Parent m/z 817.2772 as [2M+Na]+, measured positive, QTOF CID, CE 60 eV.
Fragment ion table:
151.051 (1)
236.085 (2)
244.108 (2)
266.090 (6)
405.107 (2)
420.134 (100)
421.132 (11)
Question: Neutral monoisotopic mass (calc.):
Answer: 397.1438
Question: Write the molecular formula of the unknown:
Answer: C21H20FN3O4
Question: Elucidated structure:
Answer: Cc1c(NC(=O)COC(=O)Cc2ccccc2F)c(=O)n(-c2ccccc2)n1C
